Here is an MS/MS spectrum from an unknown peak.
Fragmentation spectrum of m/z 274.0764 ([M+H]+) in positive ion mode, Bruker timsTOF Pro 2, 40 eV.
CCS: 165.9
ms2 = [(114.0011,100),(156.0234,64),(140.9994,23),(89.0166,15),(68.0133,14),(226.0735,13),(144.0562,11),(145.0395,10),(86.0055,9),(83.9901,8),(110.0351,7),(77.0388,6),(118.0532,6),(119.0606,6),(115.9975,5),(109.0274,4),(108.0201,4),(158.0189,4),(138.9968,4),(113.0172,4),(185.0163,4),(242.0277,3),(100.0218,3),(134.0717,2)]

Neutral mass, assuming [M+H]+: 274.0764 - 1.0073 = 273.0691 Da.
Of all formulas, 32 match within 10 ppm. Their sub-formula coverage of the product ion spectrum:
C9H12FN5O2S -1.6 ppm, 93%
C12H11N5OS +2.5 ppm, 93%
C10H16N3O2PS -3.5 ppm, 90%
C11H16ClN3OS -4.2 ppm, 82%
Coverage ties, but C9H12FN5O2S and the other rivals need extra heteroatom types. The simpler C12H11N5OS is right (+2.5 ppm; RDBE 10).
Subformula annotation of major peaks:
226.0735 C11H8N5O+, loss of methanethiol (CH4S)
145.0395 C8H5N2O+, loss of C4H7N3S
119.0606 C7H7N2+, loss of C5H5N3OS
118.0532 C7H6N2+, loss of C5H6N3OS
77.0388 C6H5+, loss of C6H7N5OS; phenyl
The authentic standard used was 3-(methylsulfanyl)-4-(3-phenyl-1,2,4-oxadiazol-5-yl)-1H-pyrazol-5-amine, C12H11N5OS, SMILES CSc1n[nH]c(N)c1-c1nc(-c2ccccc2)no1.
